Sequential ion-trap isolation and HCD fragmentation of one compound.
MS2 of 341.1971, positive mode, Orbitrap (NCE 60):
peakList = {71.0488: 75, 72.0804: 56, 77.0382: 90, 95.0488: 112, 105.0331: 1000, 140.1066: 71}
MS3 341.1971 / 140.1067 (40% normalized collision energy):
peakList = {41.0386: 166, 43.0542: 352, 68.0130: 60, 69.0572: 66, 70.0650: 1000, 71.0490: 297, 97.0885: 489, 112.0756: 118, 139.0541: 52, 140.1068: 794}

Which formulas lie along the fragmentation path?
C19H25N4O2+, minus C11H11N3O gives C8H14NO+
1. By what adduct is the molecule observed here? [M+H]+
2. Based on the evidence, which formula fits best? C19H24N4O2
3. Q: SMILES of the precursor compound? c1ccccc1C(=O)Nc1cn[nH]c1C1CCCN(C2CCOC2)C1
4. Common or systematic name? N-{3-[1-(oxolan-3-yl)piperidin-3-yl]-1H-pyrazol-4-yl}benzamide
